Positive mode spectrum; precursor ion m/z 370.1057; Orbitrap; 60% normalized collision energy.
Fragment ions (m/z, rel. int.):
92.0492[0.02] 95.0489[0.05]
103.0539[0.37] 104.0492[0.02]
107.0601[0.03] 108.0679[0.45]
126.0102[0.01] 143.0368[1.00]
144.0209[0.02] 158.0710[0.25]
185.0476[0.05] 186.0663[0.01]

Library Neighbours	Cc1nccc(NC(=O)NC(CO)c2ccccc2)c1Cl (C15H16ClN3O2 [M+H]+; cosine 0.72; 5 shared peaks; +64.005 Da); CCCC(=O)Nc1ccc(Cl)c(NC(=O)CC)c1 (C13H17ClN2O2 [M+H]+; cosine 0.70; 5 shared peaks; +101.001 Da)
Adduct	[M+H]+
Formula	C18H16ClN5O2
Fragments	185.0476 C8H10ClN2O+, 158.0710 C9H8N3+, 143.0368 C6H8ClN2+
Smiles	CC(=O)Nc1cc(NC(=O)Cc2cnn(-c3ccccc3)n2)ccc1Cl
